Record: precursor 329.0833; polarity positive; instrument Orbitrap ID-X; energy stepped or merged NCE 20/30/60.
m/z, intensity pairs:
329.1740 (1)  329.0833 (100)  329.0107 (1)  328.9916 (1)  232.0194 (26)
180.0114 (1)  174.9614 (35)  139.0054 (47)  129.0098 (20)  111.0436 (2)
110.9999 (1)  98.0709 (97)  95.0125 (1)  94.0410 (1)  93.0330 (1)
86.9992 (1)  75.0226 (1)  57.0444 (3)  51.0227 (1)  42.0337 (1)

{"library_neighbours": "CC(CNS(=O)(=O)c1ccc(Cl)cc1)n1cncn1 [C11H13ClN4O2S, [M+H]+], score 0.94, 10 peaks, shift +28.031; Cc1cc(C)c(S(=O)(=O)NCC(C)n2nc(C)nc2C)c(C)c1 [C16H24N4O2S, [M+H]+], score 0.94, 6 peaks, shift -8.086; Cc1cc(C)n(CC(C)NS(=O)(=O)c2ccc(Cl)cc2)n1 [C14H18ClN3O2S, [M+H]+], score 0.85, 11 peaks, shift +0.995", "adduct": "[M+H]+", "formula": "C13H17ClN4O2S", "fragments": "232.0194 C9H11ClNO2S+; 174.9614 C6H4ClO2S+; 98.0709 C4H8N3+", "groups": "sulfonamide, benzene ring, aryl chloride", "smiles": "Cc1nc(C)n(C(C)CNS(=O)(=O)c2ccc(Cl)cc2)n1"}
